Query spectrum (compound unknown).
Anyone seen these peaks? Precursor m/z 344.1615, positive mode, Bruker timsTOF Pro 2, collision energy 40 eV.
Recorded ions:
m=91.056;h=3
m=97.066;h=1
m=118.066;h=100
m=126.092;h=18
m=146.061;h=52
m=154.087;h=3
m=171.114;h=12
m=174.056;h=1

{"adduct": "[M+H]+", "neutral_mass": "343.1532", "precursor_ion": "C18H22N3O4+", "fragments": "171.114 C8H15N2O2+, 146.061 C9H8NO+, 126.092 C7H12NO+, 118.066 C8H8N+, 91.056 C7H7+", "diagnostic_ions": "91.056 = benzyl/tropylium", "formula": "C18H21N3O4", "rdbe": "10", "groups": "amide, lactam, benzene ring, pyrrolidine", "smiles": "NC(=O)C12CCOCC1CN(C(=O)CN1C(=O)Cc3ccccc31)C2"}
